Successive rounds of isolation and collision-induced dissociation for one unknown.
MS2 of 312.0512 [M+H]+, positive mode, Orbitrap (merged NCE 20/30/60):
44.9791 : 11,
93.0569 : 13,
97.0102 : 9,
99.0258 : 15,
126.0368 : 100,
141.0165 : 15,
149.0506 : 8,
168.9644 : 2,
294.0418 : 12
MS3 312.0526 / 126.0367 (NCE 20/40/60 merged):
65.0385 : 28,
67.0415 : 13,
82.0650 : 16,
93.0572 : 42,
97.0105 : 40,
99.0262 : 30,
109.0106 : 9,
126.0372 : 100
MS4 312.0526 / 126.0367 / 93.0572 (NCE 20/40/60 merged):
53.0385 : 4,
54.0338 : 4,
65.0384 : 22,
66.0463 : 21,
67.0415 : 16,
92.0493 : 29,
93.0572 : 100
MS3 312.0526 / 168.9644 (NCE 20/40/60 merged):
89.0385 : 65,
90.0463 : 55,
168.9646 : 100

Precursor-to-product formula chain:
C14H15FNO2S2+, minus C8H7FO2S gives C6H8NS+, minus HS gives C6H7N+
Q: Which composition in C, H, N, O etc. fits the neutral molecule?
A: C14H14FNO2S2
Q: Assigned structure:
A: O=C(CSc1ccc(F)cc1)NCC(O)c1ccsc1
